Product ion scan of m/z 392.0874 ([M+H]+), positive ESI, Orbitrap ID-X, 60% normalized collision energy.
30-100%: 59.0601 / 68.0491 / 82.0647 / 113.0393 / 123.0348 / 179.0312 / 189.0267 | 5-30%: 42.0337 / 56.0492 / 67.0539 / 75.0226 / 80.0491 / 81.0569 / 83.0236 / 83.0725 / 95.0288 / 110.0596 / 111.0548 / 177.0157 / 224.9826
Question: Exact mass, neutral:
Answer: 391.0814
Question: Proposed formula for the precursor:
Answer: C15H17F3N3O4S+
Question: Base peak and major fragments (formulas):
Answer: 82.0647 C5H8N+; 80.0491 C5H6N+; 68.0491 C4H6N+
Question: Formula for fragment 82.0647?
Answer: C5H8N+
Question: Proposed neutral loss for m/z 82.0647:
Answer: C10H9F3N2O4S
Question: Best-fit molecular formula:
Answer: C15H16F3N3O4S
Question: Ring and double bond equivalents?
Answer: 8
Question: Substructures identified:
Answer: sulfonamide; benzene ring; piperidine; trifluoromethyl
Question: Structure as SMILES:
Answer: Cc1noc(C2CCCN(S(=O)(=O)c3ccc(OC(F)(F)F)cc3)C2)n1
